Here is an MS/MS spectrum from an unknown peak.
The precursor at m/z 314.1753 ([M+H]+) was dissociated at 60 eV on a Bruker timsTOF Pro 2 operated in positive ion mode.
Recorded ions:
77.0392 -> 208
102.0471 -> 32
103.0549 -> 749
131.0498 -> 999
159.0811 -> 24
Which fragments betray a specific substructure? 77.0392 = phenyl. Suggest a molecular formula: C19H23NO3. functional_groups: carboxylic acid; amide; benzene ring; pyrrolidine. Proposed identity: (3R,4R)-1-(4-cyclobutylbenzoyl)-4-cyclopropylpyrrolidine-3-carboxylic acid. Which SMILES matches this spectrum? O=C(O)C1CN(C(=O)c2ccc(C3CCC3)cc2)CC1C1CC1.
